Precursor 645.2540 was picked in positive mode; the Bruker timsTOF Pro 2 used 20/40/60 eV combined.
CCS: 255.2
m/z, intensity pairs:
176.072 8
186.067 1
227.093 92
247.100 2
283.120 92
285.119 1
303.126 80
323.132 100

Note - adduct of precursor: [2M+H]+
Neutral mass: 322.1241
Which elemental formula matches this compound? C15H16F2N4O2
Predicted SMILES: CCC(=O)Nc1cccc(C(=O)Nc2c(C(F)F)n[nH]c2C)c1
